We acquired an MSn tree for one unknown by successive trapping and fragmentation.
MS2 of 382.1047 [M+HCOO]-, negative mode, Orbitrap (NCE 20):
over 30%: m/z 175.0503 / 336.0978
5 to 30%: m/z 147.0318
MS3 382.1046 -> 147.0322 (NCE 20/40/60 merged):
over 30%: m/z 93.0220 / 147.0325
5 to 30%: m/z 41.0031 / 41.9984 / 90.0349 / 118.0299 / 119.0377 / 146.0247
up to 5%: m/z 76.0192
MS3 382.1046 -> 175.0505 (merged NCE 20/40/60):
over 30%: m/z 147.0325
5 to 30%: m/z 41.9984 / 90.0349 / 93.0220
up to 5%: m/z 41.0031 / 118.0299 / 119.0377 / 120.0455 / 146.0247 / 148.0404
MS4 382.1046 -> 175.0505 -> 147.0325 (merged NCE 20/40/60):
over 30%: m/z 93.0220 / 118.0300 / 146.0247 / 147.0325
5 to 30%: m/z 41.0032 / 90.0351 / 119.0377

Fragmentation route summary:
C19H16N3O6- -(C11H11N2O4)-> C8H5NO2-
C19H16N3O6- -(C10H9NO4)-> C9H7N2O2- -(CH2N)-> C8H5NO2-
Question: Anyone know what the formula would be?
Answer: C18H15N3O4
Question: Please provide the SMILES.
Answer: CC(=O)c1cccc(NC(=O)Cn2nc(-c3ccco3)ccc2=O)c1
